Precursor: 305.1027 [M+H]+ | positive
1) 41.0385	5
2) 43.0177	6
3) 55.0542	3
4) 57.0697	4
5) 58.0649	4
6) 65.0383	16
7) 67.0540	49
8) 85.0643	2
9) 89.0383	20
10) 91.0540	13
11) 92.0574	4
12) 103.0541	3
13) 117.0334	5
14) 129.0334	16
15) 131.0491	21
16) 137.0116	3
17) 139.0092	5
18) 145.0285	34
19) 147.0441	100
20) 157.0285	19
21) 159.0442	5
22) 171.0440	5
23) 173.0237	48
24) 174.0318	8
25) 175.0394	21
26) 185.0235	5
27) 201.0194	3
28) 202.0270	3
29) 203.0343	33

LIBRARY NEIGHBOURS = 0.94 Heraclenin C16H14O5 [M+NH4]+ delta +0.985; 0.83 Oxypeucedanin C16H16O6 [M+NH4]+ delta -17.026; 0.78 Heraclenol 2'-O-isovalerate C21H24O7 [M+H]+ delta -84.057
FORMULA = C16H16O6
PRECURSOR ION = C16H17O6+
CLASS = Furanocoumarins
NP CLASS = Shikimates and Phenylpropanoids / Coumarins
SMILES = CC(C)(O)C(O)COc1c2occc2cc2ccc(=O)oc12
NAME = Heraclenol
MAIN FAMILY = Rutaceae
INSTRUMENT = Orbitrap ID-X
COLLISION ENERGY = NCE 60%
